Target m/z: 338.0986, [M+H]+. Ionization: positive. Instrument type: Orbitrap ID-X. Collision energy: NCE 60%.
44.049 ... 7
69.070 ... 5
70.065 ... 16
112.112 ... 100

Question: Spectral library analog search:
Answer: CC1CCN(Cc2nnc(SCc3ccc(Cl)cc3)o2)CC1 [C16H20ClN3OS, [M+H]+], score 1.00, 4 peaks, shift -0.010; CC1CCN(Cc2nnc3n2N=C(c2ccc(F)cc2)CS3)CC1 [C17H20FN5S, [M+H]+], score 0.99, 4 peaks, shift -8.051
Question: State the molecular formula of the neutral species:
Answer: C15H19N3O2S2
Question: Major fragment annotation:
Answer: 112.112 C7H14N+; 70.065 C4H8N+; 44.049 C2H6N+
Question: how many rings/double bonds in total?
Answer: 8
Question: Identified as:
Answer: 2-({5-[(4-methyl-1-piperidinyl)methyl]-1,3,4-oxadiazol-2-yl}sulfanyl)-1-(2-thienyl)ethanone
Question: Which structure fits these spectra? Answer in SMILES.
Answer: CC1CCN(Cc2nnc(SCC(=O)c3cccs3)o2)CC1
